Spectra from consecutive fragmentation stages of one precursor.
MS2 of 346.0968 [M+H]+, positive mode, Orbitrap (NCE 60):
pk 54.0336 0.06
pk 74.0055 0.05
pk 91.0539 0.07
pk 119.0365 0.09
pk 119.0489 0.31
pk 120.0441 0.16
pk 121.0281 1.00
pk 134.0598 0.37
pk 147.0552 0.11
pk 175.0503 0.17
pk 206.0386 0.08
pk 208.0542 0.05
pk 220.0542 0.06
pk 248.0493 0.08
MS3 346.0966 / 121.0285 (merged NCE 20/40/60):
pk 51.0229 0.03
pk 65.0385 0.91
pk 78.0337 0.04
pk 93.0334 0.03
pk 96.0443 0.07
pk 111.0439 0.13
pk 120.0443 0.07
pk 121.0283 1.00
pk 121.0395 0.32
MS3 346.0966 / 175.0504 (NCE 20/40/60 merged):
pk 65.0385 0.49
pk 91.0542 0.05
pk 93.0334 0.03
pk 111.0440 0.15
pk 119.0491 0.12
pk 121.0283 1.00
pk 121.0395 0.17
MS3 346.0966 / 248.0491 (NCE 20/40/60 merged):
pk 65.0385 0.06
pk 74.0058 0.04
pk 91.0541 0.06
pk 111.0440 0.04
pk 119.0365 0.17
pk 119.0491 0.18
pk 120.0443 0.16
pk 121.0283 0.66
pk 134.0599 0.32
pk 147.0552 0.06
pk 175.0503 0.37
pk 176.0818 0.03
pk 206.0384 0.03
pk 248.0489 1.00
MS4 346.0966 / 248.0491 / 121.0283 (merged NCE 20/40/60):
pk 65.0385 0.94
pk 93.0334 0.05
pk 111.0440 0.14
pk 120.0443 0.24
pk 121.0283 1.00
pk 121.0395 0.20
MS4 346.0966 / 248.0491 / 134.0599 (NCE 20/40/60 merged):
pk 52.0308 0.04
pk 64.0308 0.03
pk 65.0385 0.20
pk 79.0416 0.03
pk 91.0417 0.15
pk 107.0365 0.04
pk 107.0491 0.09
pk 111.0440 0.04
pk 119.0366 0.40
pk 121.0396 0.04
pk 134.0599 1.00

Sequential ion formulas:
C15H16N5O3S+, minus C4H6N2O gives C11H10N3O2S+
- Composition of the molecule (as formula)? C15H15N5O3S
- Deduced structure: n1nc(-c2ccc(O)cc2)n(C)c1SCC(=O)Nc1cc(C)on1
